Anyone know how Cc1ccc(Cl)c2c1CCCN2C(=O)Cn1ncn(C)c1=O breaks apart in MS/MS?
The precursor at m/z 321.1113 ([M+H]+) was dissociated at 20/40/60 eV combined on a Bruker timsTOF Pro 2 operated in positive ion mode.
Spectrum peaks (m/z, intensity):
strong (>30%): 112.051 [C4H6N3O+]
medium (5-30%): 140.046 321.112 [C15H18ClN4O2+] 194.074 [C11H13ClN+]
weak (<5%): 182.074 [C10H13ClN+] 158.097 [C11H12N+] 154.043 [C8H9ClN+]
CCS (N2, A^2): 169.0
